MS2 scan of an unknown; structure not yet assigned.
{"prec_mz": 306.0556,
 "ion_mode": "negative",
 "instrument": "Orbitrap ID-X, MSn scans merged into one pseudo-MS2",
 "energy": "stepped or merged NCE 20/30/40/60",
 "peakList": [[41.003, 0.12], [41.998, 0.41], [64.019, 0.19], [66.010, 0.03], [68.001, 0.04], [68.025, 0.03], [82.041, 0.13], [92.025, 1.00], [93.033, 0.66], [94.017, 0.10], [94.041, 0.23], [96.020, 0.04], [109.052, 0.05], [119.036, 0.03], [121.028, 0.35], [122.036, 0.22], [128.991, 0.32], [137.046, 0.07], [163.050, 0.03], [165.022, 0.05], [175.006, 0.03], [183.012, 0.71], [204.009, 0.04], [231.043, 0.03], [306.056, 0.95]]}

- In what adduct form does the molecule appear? [M-H]-
- Annotate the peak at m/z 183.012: C8H5ClFN2-
- What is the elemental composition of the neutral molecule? C13H11ClFN5O
- Predicted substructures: benzene ring, aryl fluoride, aryl chloride
- Putative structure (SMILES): Fc1cccc(Cl)c1Cc1noc(CCc2ncn[nH]2)n1
